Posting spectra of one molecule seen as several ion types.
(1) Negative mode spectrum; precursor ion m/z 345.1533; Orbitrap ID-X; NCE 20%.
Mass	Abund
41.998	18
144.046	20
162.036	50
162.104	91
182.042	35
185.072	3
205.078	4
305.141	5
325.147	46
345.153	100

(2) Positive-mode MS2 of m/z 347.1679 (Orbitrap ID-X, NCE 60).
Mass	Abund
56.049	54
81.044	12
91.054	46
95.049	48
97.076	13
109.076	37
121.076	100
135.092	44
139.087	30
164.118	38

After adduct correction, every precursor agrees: 346.1606 from 345.1533 as [M-H]-; 346.1606 from 347.1679 as [M+H]+.
formula	C18H20F2N4O
fragments	from the [M-H]- precursor, 325.147 C18H18FN4O-; 182.042 C9H6F2NO-; 162.104 C9H12N3-; 162.036 C9H5FNO-; 144.046 C9H6NO-
smiles	n1c(C2CC2)cc2n1CCN(C(=O)NC(c1ccccc1)C(F)F)C2
